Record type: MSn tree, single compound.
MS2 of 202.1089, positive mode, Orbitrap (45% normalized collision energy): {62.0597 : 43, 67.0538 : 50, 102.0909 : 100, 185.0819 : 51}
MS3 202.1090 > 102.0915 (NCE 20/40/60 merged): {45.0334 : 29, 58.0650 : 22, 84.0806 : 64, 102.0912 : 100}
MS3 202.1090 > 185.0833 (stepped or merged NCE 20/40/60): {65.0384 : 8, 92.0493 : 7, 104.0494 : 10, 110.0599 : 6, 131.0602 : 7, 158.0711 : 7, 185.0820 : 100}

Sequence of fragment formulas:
C10H12N5+ -(H3N)-> C10H9N4+
adduct	[M+H-H2O]+
formula	C10H13N5O
smiles	CC(=CCNc1ncnc2nc[nH]c12)CO
name	trans-Zeatin
reported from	Zea mays, Solanum lycopersicum, Arabidopsis thaliana and 11 more
